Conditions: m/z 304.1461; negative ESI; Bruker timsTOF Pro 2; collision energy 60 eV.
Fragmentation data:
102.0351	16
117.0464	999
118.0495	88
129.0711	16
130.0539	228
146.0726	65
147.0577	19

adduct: [M-H]-
formula: C19H19N3O
smiles: c12ccccc1[nH]c(CNC(=O)C1(c3cccc(C)c3)CC1)n2
